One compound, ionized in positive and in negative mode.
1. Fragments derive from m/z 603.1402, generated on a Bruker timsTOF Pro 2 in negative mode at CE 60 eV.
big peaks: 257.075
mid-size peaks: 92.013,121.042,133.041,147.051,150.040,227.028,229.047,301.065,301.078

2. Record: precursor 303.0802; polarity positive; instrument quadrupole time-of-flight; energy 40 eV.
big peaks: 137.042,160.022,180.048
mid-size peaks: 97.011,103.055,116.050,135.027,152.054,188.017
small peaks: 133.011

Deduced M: 302.0737 from 603.1402 as [2M-H]-; 302.0729 from 303.0802 as [M+H]+.
Composition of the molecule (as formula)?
C15H14N2O3S
Fragment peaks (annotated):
from the [2M-H]- precursor, 257.075 C14H13N2OS-; 227.028 C12H7N2OS-; 133.041 C7H5N2O-; 121.042 C6H5N2O-; 92.013 C5H2NO-
Name:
5-[2-(thiophen-3-yl)pyrrolidine-1-carbonyl]pyridine-2-carboxylic acid
Identify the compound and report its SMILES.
O=C(O)c1ccc(C(=O)N2CCCC2c2ccsc2)cn1
